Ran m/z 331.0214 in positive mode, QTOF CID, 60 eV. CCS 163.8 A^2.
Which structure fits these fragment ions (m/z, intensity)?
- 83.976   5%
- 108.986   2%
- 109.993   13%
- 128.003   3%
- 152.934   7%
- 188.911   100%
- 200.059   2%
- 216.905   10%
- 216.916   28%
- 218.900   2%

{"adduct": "[M+H]+", "formula": "C13H16BrClN2O", "smiles": "NCC1CCN(C(=O)c2cc(Cl)ccc2Br)CC1"}
